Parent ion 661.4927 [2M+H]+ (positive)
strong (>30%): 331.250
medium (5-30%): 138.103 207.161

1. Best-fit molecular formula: C19H30N4O
2. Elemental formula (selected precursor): C38H61N8O2+
3. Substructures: amide, pyrrolidine
4. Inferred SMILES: CC(C)(CC(=O)N1CCCC1c1nnc2n1CCCCC2)C1CC1
5. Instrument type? Bruker timsTOF Pro 2
6. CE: stepped 20/40/60 eV
7. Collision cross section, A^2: 261.5
